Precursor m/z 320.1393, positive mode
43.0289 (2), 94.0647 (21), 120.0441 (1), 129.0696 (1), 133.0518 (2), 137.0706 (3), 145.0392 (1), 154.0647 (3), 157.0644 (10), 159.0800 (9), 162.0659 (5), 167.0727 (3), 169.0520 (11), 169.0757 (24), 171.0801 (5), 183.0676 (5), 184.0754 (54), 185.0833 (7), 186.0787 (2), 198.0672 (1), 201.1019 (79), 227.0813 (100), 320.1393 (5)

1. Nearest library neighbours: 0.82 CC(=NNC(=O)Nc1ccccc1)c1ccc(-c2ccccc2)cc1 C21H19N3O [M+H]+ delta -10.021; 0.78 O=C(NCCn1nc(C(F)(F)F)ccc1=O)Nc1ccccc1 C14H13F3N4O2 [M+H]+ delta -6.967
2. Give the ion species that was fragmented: [M+H]+
3. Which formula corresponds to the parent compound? C19H17N3O2
4. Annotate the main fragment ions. 227.0813 C13H11N2O2+; 201.1019 C12H13N2O+; 184.0754 C12H10NO+
5. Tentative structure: COc1ccc2ccccc2c1C=NNC(=O)Nc1ccccc1
6. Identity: 2-methoxy-1-naphthaldehyde N-phenylsemicarbazone
7. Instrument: Orbitrap ID-X
8. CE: 30% (normalized)
